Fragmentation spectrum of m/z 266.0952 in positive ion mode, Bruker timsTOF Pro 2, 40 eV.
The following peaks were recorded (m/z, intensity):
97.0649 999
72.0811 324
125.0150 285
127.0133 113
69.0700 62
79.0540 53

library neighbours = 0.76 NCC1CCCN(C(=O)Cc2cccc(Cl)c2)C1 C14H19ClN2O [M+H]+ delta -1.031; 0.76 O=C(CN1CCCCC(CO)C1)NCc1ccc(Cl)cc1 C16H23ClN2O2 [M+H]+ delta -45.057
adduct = [M+H-H2O]+
formula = C14H18ClNO3
fragments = 125.0150 C7H6Cl+, 97.0649 C6H9O+, 72.0811 C4H10N+
smiles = CCC(C)(CC(=O)O)NC(=O)Cc1cccc(Cl)c1
